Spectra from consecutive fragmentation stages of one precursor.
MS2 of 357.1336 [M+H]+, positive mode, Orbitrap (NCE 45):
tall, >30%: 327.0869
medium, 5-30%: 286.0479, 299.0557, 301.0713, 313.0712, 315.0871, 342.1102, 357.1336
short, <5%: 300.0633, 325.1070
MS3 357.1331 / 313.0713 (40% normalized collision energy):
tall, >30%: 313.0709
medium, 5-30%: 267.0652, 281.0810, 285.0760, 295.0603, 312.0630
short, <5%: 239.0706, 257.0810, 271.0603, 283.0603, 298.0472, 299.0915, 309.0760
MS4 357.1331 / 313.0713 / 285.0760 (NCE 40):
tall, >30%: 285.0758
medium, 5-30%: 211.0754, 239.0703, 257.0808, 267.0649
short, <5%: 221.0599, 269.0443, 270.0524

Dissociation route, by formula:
C20H21O6+, minus C3H8 gives C17H13O6+, minus CO gives C16H13O5+
Formula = C20H20O6
Class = Phenalenones
Name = (+/-)-Deoxyherqueinone
Smiles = COC1=C(O)c2c(O)c3c(c4c(C)cc(O)c(c24)C1=O)OC(C)C3(C)C
